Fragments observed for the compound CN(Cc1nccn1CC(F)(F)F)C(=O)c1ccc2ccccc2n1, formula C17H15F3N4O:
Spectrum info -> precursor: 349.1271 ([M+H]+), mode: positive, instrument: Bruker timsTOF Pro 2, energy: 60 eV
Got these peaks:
# m/z	Relative intensity
163.049	100
128.050	74
101.039	6
113.051	4
143.042	3
110.022	3
Ion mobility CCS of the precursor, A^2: 173.1
